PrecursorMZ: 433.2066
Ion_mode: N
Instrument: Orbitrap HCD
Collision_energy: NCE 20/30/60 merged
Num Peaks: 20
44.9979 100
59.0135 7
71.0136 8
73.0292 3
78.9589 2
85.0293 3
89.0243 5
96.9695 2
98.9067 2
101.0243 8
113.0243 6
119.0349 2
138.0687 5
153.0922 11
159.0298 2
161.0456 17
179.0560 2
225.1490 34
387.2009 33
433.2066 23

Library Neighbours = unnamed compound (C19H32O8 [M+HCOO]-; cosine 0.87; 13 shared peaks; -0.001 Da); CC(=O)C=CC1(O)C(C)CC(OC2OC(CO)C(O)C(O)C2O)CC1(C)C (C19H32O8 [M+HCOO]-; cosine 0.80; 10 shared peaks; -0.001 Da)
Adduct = [M+HCOO]-
Neutral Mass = 388.2097
Formula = C19H32O8
Fragments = 387.2009 C19H31O8-; 225.1490 C13H21O3-; 161.0456 C6H9O5-; 153.0922 C9H13O2-; 101.0243 C4H5O3-; 71.0136 C3H3O2-; 59.0135 C2H3O2-; 44.9979 CHO2-
Neutral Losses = CH2O2 (formic acid from the adduct) to 387.2009
Class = Lipids and lipid-like molecules > Fatty Acyls > Fatty acyl glycosides
Smiles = C1(OC(C)C=CC2(O)C(C)CC(=O)CC2(C)C)OC(CO)C(O)C(O)C1O
Name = Dihydroroseoside
